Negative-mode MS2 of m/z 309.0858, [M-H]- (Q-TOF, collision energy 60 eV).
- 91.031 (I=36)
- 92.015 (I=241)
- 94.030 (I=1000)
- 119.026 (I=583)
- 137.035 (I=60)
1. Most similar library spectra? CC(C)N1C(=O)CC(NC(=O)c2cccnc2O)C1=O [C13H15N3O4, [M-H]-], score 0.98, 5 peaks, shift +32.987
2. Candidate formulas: C10H19N2O7P (+0.3 ppm), C15H13F3N2O2 (+0.5 ppm), C18H12F2N2O (+4.2 ppm), C12H15ClN6O2 (-4.6 ppm), C11H19ClF4O3 (-9.1 ppm); 61 CHNOPSFCl formulas within 10 ppm
3. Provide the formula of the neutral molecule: C15H13F3N2O2
4. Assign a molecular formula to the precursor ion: C15H12F3N2O2-
5. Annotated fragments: 137.035 C6H5N2O2-, 119.026 C6H3N2O-, 94.030 C5H4NO-, 92.015 C5H2NO-, 91.031 C5H3N2-
6. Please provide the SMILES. O=C(NCCc1ccc(C(F)(F)F)cc1)c1cccnc1O
